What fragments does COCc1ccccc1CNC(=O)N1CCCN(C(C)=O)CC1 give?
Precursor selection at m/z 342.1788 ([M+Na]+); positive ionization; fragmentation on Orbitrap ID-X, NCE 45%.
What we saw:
81.0700|88 C6H9+
145.0760|44 C9H9N2+
165.1004|100 C7H14N2NaO+
342.1819|64
